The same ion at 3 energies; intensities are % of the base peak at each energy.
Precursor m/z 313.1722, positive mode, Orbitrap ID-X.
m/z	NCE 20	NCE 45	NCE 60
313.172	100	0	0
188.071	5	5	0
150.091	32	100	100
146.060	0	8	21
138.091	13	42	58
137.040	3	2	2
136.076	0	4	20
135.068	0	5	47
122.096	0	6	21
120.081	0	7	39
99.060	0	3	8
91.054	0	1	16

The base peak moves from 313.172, C16H23F2N2O2+, at the lowest energy to 150.091, C9H12NO+, at the highest.
Question: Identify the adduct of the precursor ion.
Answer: [M+H]+
Question: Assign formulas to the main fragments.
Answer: 150.091 C9H12NO+; 146.060 C9H8NO+; 138.091 C8H12NO+; 136.076 C8H10NO+; 135.068 C8H9NO+; 122.096 C8H12N+; 120.081 C8H10N+; 91.054 C7H7+
Question: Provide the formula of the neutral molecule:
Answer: C16H22F2N2O2
Question: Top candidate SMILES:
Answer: COc1nc(C)cc(C)c1CNC(=O)C1CCC(F)(F)CC1
